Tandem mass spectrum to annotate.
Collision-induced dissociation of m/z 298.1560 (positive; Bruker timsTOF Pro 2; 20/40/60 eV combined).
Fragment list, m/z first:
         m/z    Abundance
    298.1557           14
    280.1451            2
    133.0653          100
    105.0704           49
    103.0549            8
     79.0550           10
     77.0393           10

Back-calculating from [M+H]+, 298.1560 - 1.0073 yields a neutral mass of 297.1487 Da.
Mass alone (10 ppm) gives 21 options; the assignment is C17H19N3O2, error +3.4 ppm, RDBE 10.
Key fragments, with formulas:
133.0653 C9H9O+, loss of C8H11N3O
105.0704 C8H9+, loss of C9H11N3O2
103.0549 C8H7+, loss of C9H13N3O2
77.0393 C6H5+, loss of C11H15N3O2; phenyl
Pieces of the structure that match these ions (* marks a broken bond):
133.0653 *C(=O)c1cccc(C)c1C
105.0704 *c1cccc(C)c1C
103.0549 *c1cccc(C)c1C
The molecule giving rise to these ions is Cc1cccc(C(=O)NCc2cc(=O)[nH]c(C3CC3)n2)c1C (C17H19N3O2).
